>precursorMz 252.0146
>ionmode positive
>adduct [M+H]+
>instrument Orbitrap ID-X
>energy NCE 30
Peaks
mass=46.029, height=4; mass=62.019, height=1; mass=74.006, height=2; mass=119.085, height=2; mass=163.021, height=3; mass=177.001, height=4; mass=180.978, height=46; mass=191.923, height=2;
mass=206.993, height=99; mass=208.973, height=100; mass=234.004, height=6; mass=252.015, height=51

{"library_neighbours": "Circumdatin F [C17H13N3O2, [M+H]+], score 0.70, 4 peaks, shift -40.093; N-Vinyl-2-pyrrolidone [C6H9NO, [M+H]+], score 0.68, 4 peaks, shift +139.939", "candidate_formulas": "C11H9NO2S2 (-0.6 ppm), C9H3F2N5S (-1.6 ppm), C10H9Cl2F2N (-2.7 ppm), C11H4ClF2N3 (+4.6 ppm); 14 CHNOPSFCl formulas within 5 ppm", "formula": "C11H9NO2S2", "fragments": "234.004 C11H8NOS2+, 208.973 C9H5O2S2+, 206.993 C10H7OS2+, 180.978 C8H5OS2+, 177.001 C9H5O2S+", "groups": "lactam, phenol, thioether, benzene ring, thiophene", "smiles": "O=C1NCCSc2c1sc1ccc(O)cc21", "name": "kb NB 142-70"}
